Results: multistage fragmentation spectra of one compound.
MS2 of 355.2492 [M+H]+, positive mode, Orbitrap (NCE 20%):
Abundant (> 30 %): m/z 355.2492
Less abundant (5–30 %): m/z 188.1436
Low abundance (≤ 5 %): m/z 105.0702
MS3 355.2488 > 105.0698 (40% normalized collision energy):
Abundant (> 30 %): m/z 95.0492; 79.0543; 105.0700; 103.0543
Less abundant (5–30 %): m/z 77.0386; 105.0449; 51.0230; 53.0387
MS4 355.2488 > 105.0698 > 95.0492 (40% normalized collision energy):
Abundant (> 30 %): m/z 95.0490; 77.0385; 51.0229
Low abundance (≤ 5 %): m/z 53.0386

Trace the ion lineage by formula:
C21H31N4O+ -(C13H22N4O)-> C8H9+
{"formula": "C21H30N4O", "smiles": "Cc1c(CCC(=O)NC2CCN(CCc3ccccc3)CC2)cnn1C"}
